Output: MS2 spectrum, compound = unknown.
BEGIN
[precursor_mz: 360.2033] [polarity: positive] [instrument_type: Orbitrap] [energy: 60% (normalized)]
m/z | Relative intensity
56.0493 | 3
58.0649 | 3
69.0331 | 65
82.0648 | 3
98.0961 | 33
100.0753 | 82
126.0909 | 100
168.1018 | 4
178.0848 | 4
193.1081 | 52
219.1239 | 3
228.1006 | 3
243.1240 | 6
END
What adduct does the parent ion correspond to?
[M+H]+
Computed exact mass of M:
359.1957
Which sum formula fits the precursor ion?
C18H26N5O3+
Interpreted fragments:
193.1081 C9H13N4O+; 126.0909 C7H12NO+; 100.0753 C5H10NO+; 98.0961 C6H12N+; 69.0331 C4H5O+
Fragment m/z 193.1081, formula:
C9H13N4O+
Precursor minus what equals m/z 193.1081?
C9H13NO2
Formula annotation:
C18H25N5O3
Rings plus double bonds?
9
Notes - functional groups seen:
amide, lactam, pyridine, pyrazole
Canonical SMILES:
Cc1cc2c(c(NC(=O)CC(C)N3CCCCC3=O)nn2C)c(=O)n1C
